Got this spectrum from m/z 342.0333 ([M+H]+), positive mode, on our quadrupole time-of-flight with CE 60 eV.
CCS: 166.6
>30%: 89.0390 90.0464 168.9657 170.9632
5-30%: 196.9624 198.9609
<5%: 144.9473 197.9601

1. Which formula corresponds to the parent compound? C14H16BrNO4
2. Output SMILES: COC(=O)C1CC(O)CN1C(=O)c1ccc(Br)cc1C
